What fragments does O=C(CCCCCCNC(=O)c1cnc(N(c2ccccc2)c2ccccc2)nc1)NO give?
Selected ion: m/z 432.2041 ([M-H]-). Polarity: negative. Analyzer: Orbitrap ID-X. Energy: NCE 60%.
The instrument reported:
m/z (Th)	I(rel) [%]	annotation
41.998	10	CNO-
77.014	5	C4HN2-
95.025	4
116.050	5
117.046	25
143.061	4
154.054	3	C10H6N2-
168.082	100	C12H10N-
264.114	3	C16H14N3O-
